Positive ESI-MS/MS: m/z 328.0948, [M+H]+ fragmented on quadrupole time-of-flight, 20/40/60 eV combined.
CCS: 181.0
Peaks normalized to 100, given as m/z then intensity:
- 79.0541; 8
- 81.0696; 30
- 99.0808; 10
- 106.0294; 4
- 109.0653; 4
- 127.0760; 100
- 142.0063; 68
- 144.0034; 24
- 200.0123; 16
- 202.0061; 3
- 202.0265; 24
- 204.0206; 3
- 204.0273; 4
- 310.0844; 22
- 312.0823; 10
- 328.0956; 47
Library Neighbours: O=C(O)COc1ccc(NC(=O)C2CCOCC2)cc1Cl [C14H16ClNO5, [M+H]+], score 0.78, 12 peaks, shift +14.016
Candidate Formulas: C15H18ClNO5 (+0.5 ppm), C10H15F2N3O7 (-0.9 ppm), C17H9N7O (+2.0 ppm), C8H16Cl2FN9 (-4.4 ppm), C13H23ClFNOS2 (-5.6 ppm); 68 CHNOPSFCl formulas within 10 ppm
Formula: C15H18ClNO5
Fragments: 310.0844 C15H17ClNO4+, 202.0265 C8H9ClNO3+, 142.0063 C6H5ClNO+, 127.0760 C7H11O2+, 81.0696 C6H9+
Rdbe: 7
Groups: carboxylic acid, amide, benzene ring, aryl chloride
Smiles: CC1CC(C(=O)Nc2ccc(OCC(=O)O)c(Cl)c2)CCO1
